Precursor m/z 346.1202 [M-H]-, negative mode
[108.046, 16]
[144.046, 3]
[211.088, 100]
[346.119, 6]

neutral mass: 347.1270
candidate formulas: C20H17N3O3 (+1.4 ppm), C12H27ClFN3OS2 (+1.9 ppm), C9H25N5O5S2 (-6.4 ppm), C20H20ClF2N (+6.5 ppm); 75 CHNOPSFCl formulas within 10 ppm
formula: C20H17N3O3
groups: amide, benzene ring, pyridine
smiles: Cc1ccc(C(=O)Nc2cccc(-c3ccc4c(c3)CCO4)n2)c(=O)[nH]1
name: N-[6-(2,3-dihydro-1-benzofuran-5-yl)pyridin-2-yl]-6-methyl-2-oxo-1,2-dihydropyridine-3-carboxamide
instrument: Bruker timsTOF Pro 2
collision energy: 40 eV
ccs: 259.4
